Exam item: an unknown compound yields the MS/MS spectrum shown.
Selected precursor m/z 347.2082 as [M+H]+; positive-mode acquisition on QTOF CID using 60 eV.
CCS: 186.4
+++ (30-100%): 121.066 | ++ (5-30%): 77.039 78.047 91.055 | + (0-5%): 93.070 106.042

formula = C18H26N4O3
groups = methoxy; urea; benzene ring
smiles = COc1ccc(CN(C)C(=O)NCCCc2nc(C(C)C)no2)cc1
name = 1-[(4-methoxyphenyl)methyl]-1-methyl-3-{3-[3-(propan-2-yl)-1,2,4-oxadiazol-5-yl]propyl}urea
